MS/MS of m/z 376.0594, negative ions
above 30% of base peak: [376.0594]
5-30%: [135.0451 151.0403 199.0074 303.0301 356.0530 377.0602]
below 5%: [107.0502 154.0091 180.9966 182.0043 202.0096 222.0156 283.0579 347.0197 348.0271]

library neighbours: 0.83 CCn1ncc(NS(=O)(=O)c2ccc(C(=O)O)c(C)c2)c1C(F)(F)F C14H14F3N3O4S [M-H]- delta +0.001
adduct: [M-H]-
neutral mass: 377.0657
candidate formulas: C12H17ClFN7S2 (+1.9 ppm), C14H14F3N3O4S (+2.6 ppm), C10H13FN7O6P (+4.7 ppm), C12H18ClF2NO8 (-5.9 ppm); 153 CHNOPSFCl formulas within 10 ppm
formula: C14H14F3N3O4S
smiles: CCn1ncc(NS(=O)(=O)c2ccc(C(=O)O)cc2C)c1C(F)(F)F
instrument: Bruker timsTOF Pro 2
collision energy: stepped 20/40/60 eV
ccs: 176.2
